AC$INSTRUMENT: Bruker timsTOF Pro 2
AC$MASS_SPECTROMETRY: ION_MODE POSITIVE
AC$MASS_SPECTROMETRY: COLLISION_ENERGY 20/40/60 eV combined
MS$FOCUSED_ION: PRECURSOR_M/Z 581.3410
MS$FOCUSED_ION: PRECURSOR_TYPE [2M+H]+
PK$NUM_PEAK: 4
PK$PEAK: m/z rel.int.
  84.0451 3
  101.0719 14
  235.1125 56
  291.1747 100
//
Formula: C13H26N2O3S
Fragments: 101.0719 C4H9N2O+, 84.0451 C4H6NO+
Smiles: CC(C)(C)CS(=O)(=O)NC1CC(=O)N(C(C)(C)C)C1
